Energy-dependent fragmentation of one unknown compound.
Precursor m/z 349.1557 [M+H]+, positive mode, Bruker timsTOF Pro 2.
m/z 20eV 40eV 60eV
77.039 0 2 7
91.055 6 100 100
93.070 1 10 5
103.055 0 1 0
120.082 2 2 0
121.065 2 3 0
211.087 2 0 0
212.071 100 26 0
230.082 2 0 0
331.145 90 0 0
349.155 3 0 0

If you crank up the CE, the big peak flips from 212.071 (C13H10NO2+) to 91.055 (C7H7+).
FRAGMENTS	331.145 C21H19N2O2+; 212.071 C13H10NO2+; 91.055 C7H7+
FORMULA	C21H20N2O3
SMILES	O=C(NCc1ccccc1CO)c1cccn(Cc2ccccc2)c1=O
